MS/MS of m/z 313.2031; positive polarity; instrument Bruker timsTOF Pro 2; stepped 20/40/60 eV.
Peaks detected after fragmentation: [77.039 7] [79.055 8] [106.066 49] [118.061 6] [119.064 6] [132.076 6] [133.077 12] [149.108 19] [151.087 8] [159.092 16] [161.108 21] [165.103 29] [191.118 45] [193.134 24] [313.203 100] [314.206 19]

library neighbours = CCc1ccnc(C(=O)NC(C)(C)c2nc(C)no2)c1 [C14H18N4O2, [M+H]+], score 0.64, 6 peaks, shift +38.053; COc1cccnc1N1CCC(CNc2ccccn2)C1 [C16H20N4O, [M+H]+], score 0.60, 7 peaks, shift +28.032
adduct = [M+H]+
formula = C18H24N4O
precursor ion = C18H25N4O+
fragments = 193.134 C11H17N2O+, 191.118 C11H15N2O+, 165.103 C9H13N2O+, 161.108 C10H13N2+, 159.092 C10H11N2+, 149.108 C9H13N2+, 133.077 C8H9N2+, 106.066 C7H8N+
rdbe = 9
smiles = COCc1nccc(C2CCCN(Cc3ncccc3C)C2)n1
name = 2-(methoxymethyl)-4-{1-[(3-methylpyridin-2-yl)methyl]piperidin-3-yl}pyrimidine
